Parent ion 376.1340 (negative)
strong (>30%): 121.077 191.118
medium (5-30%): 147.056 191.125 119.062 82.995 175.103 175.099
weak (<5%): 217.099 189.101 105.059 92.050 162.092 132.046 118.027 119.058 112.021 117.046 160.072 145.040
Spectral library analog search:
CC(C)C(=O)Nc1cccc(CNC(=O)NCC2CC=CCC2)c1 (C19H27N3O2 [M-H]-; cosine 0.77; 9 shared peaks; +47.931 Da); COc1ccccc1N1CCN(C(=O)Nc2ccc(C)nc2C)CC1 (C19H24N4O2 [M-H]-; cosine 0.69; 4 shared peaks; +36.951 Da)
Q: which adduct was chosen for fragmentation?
[M+HCOO]-
Which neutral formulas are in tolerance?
C17H21N3O2S (+1.1 ppm), C14H25ClF3NS (+2.9 ppm), C12H16F3N7O (-3.2 ppm), C22H18FNO (-4.4 ppm), C14H20ClF2N5 (-5.2 ppm); 53 CHNOPSFCl formulas within 10 ppm
Q: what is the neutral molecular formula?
C17H21N3O2S
Looking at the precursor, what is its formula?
C18H22N3O4S-
Best-matching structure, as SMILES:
CCCC(=O)Nc1cccc(CNC(=O)NCc2cccs2)c1
Compound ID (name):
N-{3-[({[(thiophen-2-yl)methyl]carbamoyl}amino)methyl]phenyl}butanamide
Which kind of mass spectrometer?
Bruker timsTOF Pro 2
Energy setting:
60 eV
CCS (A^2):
192.4
